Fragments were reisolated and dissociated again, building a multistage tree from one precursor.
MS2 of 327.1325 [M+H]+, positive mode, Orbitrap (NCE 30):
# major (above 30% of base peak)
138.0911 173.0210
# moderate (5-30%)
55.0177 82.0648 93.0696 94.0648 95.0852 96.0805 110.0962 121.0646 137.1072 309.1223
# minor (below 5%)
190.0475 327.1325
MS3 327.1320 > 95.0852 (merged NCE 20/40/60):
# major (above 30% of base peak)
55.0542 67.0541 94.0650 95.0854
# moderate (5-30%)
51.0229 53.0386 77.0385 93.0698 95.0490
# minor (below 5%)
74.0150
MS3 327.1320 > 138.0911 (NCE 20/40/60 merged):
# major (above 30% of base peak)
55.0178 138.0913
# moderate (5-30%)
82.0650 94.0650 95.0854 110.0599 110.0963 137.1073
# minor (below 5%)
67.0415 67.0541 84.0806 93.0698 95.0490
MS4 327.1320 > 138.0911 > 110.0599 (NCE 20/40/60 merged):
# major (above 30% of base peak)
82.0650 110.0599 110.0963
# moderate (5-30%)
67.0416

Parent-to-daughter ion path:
C16H18F3N2O2+ -(C9H7F3N2O2)-> C7H11+
C16H18F3N2O2+ -(C8H6F3NO)-> C8H12NO+ -(C2H4)-> C6H8NO+
{"formula": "C16H17F3N2O2", "name": "3-(difluoromethyl)-2-fluoro-N-{6-oxo-5-azaspiro[3.5]nonan-9-yl}benzamide", "smiles": "O=C1CCC(NC(=O)c2cccc(C(F)F)c2F)C2(CCC2)N1"}
